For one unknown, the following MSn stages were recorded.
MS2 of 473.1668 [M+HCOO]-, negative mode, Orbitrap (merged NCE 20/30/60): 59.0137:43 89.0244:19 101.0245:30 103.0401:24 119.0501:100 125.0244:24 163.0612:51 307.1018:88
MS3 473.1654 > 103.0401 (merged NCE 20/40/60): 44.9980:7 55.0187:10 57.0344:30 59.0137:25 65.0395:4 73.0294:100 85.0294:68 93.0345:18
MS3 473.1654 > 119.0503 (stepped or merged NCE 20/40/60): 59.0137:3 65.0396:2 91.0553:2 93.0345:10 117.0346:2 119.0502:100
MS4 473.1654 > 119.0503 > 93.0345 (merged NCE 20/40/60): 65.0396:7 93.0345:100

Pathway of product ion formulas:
C21H29O12- -(C17H22O9)-> C4H7O3-
C21H29O12- -(C13H22O11)-> C8H7O- -(C2H2)-> C6H5O-
Formula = C20H28O10
Smiles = C=Cc1ccc(OC2OC(COC3OC(C)C(O)C(O)C3O)C(O)C(O)C2O)cc1
